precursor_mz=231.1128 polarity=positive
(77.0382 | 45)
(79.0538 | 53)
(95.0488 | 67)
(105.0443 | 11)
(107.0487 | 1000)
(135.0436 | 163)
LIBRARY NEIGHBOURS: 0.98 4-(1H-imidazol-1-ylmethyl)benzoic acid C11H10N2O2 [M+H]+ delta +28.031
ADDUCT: [M+H]+
FORMULA: C13H14N2O2
SMILES: Cc1cc(C)n(Cc2ccc(C(=O)O)cc2)n1
INSTRUMENT: Orbitrap ID-X
COLLISION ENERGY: 60% (normalized)
